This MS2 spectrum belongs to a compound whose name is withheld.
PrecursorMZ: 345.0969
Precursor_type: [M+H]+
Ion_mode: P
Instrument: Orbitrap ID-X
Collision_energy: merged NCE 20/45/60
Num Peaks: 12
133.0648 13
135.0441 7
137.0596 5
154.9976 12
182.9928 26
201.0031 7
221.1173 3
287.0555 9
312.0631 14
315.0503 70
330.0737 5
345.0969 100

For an [M+H]+ ion, the uncharged species has mass 345.0969 - 1.0073 = 344.0896 Da.
Formula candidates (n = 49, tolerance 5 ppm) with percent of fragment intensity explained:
C18H16O7 +0.1 ppm, 100%
C16H18F2O4S +0.7 ppm, 100%
C13H13N8O2P -0.8 ppm, 98%
Fragment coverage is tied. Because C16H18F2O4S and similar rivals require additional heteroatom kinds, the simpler C18H16O7 is chosen (+0.1 ppm; RDBE 11).
Top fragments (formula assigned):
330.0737 C17H14O7+, loss of a methyl radical (CH3)
315.0503 C16H11O7+, loss of C2H6
312.0631 C17H12O6+, loss of CH5O
287.0555 C15H11O6+, loss of C3H6O
Natural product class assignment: Shikimates and Phenylpropanoids; Flavonoids; Flavones
Biological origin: Mentha x piperita, Limnophila geoffrayi, Ocimum americanum, among others
Answer: Nevadensin; C18H16O7; COc1ccc(-c2cc(=O)c3c(O)c(OC)c(O)c(OC)c3o2)cc1
